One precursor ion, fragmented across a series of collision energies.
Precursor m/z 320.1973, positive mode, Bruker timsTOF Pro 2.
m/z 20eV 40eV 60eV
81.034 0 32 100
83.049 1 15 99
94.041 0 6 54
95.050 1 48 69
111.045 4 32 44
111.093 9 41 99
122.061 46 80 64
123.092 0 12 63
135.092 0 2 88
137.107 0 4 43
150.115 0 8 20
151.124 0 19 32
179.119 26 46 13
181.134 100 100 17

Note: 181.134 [C10H17N2O+] is the top peak at low CE, replaced by 81.034 [C5H5O+] once the energy is high.
Determine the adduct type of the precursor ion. [M+H]+. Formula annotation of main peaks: 181.134 C10H17N2O+, 179.119 C10H15N2O+, 151.124 C9H15N2+, 137.107 C8H13N2+, 135.092 C8H11N2+, 123.092 C7H11N2+, 122.061 C7H8NO+, 111.093 C6H11N2+. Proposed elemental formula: C17H25N3O3. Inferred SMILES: C(O)c1ccc(CNCC2CCOC2c2c(C)nn(C)c2C)o1.
